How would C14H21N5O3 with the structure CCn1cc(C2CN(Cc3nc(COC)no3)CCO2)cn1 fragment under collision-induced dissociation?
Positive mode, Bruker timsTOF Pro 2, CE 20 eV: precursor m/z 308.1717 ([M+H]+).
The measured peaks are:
High (> 30 %) | 194.129
Mid (5–30 %) | 109.077, 181.121, 192.114, 308.173
Low (≤ 5 %) | 123.093, 139.087, 180.114, 182.129, 209.140, 220.108
CCS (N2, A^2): 166.9
